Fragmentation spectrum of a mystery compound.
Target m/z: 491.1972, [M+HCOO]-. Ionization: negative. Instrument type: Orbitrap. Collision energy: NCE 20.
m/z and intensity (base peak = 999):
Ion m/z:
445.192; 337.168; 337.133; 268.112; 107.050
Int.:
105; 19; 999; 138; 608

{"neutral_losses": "CH2O2 (formic acid from the adduct) to 445.192", "formula": "C22H30N4O4S", "groups": "tertiary amine, sulfonamide, urea, benzene ring", "smiles": "Cc1ccccc1OCCNC(=O)Nc1cccc(S(=O)(=O)N2CCCN(C)CC2)c1"}
